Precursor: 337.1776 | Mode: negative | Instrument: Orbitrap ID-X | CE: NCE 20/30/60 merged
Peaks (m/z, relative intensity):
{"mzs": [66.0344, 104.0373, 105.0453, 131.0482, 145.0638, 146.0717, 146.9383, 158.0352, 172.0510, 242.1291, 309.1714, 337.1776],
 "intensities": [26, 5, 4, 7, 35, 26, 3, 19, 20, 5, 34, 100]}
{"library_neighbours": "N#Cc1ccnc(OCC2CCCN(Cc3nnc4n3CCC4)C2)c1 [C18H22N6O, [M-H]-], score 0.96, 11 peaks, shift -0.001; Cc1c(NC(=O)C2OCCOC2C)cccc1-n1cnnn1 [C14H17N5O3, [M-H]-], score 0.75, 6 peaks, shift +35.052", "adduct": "[M-H]-", "neutral_mass": "338.1855", "formula": "C18H22N6O", "smiles": "Cc1nnnn1-c1cccc(NC(=O)C(CC(C)C)n2cccc2)c1"}
